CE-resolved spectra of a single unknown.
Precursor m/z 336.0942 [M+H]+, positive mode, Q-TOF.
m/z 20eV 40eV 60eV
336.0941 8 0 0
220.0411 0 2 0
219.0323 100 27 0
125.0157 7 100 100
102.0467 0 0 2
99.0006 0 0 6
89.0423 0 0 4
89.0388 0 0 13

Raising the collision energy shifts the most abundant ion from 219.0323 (C11H8ClN2O+) to 125.0157 (C7H6Cl+).
Annotate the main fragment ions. 219.0323 C11H8ClN2O+; 125.0157 C7H6Cl+; 89.0388 C7H5+
Best-fit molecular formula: C16H18ClN3OS
What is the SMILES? C1CC(NC(=O)c2cnn(Cc3ccccc3Cl)c2)CCS1
